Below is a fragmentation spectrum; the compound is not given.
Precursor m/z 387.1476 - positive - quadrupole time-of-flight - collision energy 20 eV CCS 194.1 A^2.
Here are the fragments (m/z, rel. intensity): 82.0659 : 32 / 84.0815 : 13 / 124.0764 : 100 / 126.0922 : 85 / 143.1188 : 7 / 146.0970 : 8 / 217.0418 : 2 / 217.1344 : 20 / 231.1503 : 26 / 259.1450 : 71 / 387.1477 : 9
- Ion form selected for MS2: [M+H]+
- What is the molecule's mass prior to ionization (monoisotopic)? 386.1397
- What's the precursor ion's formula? C21H24ClN2O3+
- Assign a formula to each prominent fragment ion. 259.1450 C15H19N2O2+; 217.1344 C13H17N2O+; 126.0922 C7H12NO+; 124.0764 C7H10NO+; 82.0659 C5H8N+
- Assignment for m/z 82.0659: C5H8N+
- Are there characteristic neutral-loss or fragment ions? 84.0815 = tetrahydropyridinium (piperidine type)
- Deduce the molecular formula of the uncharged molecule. C21H23ClN2O3
- Rings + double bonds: 11
- Canonical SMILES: CC(=O)N1CCC(NC(=O)C(Oc2ccc(Cl)cc2)c2ccccc2)CC1
